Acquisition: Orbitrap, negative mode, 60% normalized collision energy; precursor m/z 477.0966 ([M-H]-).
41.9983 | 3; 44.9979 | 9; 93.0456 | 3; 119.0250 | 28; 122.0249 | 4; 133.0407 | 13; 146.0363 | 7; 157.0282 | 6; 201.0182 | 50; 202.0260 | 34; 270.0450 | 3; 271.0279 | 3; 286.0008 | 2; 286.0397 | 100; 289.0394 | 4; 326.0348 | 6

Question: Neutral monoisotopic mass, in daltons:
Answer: 478.1044
Question: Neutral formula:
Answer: C24H19ClN4O5
Question: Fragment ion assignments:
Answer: 326.0348 C16H9ClN3O3-, 286.0397 C14H9ClN3O2-, 202.0260 C9H4N3O3-, 146.0363 C7H4N3O-, 122.0249 C6H4NO2-, 41.9983 CNO-
Question: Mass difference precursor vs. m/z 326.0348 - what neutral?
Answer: C8H9NO2
Question: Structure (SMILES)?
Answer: O=C(Cn1c(=O)n(Cc2ccc(Cl)cc2)c(=O)c2ncccc21)Nc1ccc2c(c1)OCCO2
